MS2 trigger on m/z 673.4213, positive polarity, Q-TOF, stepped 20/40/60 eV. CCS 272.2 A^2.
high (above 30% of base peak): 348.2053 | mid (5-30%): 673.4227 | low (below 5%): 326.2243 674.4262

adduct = [2M+Na]+
formula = C20H27N3O
precursor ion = C40H54N6NaO2+
